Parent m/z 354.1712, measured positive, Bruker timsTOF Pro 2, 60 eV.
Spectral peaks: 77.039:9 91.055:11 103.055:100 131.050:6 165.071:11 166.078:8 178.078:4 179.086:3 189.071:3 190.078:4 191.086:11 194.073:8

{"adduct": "[M+H]+", "formula": "C21H23NO4", "groups": "carboxylic acid; amide; benzene ring; morpholine", "smiles": "O=C(O)CC1CN(C(=O)c2ccccc2CCc2ccccc2)CCO1"}
